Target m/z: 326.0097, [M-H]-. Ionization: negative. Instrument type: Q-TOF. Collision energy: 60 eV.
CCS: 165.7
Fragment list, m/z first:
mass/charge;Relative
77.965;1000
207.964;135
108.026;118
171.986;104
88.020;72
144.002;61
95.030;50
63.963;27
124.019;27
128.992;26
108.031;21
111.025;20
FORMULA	C11H15ClFNO3S2
SMILES	CSCC(C)(O)CNS(=O)(=O)c1ccc(F)cc1Cl
NAME	2-chloro-4-fluoro-N-[2-hydroxy-2-methyl-3-(methylsulfanyl)propyl]benzene-1-sulfonamide
